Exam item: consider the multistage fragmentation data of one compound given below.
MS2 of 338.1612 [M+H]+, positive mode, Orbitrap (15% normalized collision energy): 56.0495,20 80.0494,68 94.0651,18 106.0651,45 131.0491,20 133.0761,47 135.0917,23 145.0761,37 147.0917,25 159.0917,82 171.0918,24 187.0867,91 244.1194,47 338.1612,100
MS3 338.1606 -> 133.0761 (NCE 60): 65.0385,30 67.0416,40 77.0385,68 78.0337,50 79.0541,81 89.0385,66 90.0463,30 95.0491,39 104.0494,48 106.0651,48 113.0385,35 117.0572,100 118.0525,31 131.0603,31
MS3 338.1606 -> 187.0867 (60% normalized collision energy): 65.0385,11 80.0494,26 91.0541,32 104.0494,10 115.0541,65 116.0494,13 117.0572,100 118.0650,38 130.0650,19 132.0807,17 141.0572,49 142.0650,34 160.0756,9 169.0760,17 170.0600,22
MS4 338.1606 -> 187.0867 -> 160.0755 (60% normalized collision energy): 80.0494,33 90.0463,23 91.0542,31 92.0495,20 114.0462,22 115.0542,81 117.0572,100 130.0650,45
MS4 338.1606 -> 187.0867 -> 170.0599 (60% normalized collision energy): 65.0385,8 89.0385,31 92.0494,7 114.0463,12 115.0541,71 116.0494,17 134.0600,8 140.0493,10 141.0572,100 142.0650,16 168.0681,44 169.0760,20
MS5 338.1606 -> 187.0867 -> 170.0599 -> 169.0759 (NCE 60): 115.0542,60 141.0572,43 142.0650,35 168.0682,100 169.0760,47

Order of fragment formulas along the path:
C18H20N5O2+ -(C10H11N3O2)-> C8H9N2+
C18H20N5O2+ -(C7H9N3O)-> C11H11N2O+ -(CHN)-> C10H10NO+
C18H20N5O2+ -(C7H9N3O)-> C11H11N2O+ -(H3N)-> C11H8NO+
- Molecular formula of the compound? C18H19N5O2
- Structure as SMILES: c1ccn(CC(=O)N2CC(n3cc(COc4ccccc4)nn3)C2)c1
